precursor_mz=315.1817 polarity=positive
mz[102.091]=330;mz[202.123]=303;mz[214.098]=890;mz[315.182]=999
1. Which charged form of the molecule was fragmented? [M+H]+
2. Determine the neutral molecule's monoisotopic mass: 314.1743
3. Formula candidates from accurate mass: C9H24ClFN8O (-0.4 ppm), C17H22N4O2 (+0.5 ppm), C12H25F3N4S (-2.5 ppm); 15 CHNOPSFCl formulas within 5 ppm
4. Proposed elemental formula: C17H22N4O2
5. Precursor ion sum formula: C17H23N4O2+
6. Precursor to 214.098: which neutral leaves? C5H11NO
7. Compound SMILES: Cc1nn(-c2ccccc2)c(C)c1NC(=O)NCC1CCCO1
8. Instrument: Orbitrap ID-X
9. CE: 20% (normalized)
